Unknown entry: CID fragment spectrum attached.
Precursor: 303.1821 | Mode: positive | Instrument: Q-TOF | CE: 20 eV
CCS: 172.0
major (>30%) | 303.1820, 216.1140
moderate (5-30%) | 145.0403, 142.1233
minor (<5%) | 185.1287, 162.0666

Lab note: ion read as [M+H]+, so M = 303.1821 - 1.0073 = 302.1748 Da.
Even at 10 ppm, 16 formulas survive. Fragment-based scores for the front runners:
C9H22N10S -0.5 ppm, 87%
C8H24ClFN8O +0.9 ppm, 86%
C16H22N4O2 +1.8 ppm, 100%
C13H23FN4O3 -2.0 ppm, 99%
C11H23ClN8 +4.6 ppm, 85%
Since C16H22N4O2 explains more fragment intensity than any rival, it was chosen (+1.8 ppm, RDBE 8).
Here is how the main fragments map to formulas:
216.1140 C12H14N3O+, loss of morpholine (C4H9NO)
145.0403 C8H5N2O+, loss of C8H18N2O
142.1233 C8H16NO+, loss of C8H7N3O
Structural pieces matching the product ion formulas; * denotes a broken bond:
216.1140 *CC(C)(C)NC(=O)c1cnn2ccccc12
145.0403 *C(=O)c1cnn2ccccc12
142.1233 *C(C)(C)CN1CCOCC1
Answer: C16H22N4O2, CC(C)(CN1CCOCC1)NC(=O)c1cnn2ccccc12
